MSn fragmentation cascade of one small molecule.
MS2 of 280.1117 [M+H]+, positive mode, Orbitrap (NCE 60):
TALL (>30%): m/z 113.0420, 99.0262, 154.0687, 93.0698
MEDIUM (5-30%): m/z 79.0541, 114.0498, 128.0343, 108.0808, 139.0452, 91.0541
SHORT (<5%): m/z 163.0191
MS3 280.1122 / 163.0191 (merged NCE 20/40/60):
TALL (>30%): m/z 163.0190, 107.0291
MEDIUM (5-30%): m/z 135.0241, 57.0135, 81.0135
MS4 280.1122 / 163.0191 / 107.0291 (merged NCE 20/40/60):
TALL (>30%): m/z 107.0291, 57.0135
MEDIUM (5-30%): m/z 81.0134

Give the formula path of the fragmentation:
C13H18N3O2S+, minus C6H13O2 gives C7H5N3S+
Formula	C13H17N3O2S
Smiles	Cc1ocnc1C(=O)NCc1nc(C(C)(C)C)cs1
